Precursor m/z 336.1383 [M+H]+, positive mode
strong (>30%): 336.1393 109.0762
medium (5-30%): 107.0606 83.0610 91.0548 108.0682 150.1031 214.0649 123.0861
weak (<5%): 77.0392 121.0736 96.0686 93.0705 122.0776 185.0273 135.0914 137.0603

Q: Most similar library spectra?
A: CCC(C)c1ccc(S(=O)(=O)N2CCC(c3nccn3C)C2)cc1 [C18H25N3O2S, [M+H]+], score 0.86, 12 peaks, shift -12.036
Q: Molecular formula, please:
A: C16H21N3O3S
Q: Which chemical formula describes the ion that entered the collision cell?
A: C16H22N3O3S+
Q: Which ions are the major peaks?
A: 150.1031 C8H12N3+; 109.0762 C6H9N2+; 108.0682 C6H8N2+; 107.0606 C6H7N2+; 91.0548 C7H7+; 83.0610 C4H7N2+
Q: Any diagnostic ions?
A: 77.0392 = phenyl
Q: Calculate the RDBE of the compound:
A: 8
Q: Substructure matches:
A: methoxy; sulfonamide; benzene ring; pyrrolidine; imidazole
Q: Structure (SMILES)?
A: COc1ccc(C)cc1S(=O)(=O)N1CCC(c2nccn2C)C1
Q: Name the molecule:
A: 2-[1-(2-methoxy-5-methylbenzenesulfonyl)pyrrolidin-3-yl]-1-methyl-1H-imidazole
Q: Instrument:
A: Bruker timsTOF Pro 2
Q: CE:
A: 20/40/60 eV combined
Q: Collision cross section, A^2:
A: 176.5
